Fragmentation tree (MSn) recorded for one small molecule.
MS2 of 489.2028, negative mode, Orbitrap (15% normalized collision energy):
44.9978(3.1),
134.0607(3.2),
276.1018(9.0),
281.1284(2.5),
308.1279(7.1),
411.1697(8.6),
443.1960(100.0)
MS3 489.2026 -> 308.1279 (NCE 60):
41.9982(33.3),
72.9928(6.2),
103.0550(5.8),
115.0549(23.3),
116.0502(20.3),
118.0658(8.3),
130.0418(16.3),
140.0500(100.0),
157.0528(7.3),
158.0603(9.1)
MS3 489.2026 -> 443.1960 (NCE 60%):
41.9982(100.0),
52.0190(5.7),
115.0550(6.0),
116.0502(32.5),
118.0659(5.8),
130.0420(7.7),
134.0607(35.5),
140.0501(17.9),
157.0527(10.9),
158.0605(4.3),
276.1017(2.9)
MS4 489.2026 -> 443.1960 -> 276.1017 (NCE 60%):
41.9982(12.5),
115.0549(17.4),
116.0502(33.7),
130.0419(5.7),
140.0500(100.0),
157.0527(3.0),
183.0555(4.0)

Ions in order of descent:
C28H29N2O6- -(C9H11NO3)-> C19H18NO3-
C28H29N2O6- -(CH2O2)-> C27H27N2O4- -(C9H13NO2)-> C18H14NO2-
1. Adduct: [M+HCOO]-
2. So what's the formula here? C27H28N2O4
3. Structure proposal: COC(=O)C(Cc1ccccc1)NC(=O)C(Cc1ccccc1)NC(=O)c1ccc(C)cc1
